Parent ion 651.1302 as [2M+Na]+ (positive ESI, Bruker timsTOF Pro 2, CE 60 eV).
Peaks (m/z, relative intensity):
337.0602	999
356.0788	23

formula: C14H13F3N2OS
precursor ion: C28H26F6N4NaO2S2+
